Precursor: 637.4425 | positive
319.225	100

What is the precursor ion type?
[2M+H]+
Proposed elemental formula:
C16H26N6O
Instrument:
Bruker timsTOF Pro 2
Energy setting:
20 eV
CCS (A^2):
242.0
